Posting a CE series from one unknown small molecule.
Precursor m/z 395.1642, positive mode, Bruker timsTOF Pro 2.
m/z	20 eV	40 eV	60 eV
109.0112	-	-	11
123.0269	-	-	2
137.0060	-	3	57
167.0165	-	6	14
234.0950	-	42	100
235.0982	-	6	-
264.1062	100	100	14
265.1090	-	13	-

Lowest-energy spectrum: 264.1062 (C14H18NO2S+) on top. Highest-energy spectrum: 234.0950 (C13H16NOS+) on top.
Adduct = [M+H]+
Fragments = 264.1062 C14H18NO2S+; 234.0950 C13H16NOS+; 167.0165 C8H7O2S+; 137.0060 C7H5OS+; 109.0112 C6H5S+
Formula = C19H26N2O5S
Smiles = O=C(OCC1CCCCN1C(=O)c1cc2c(s1)CCOC2)N1CCOCC1
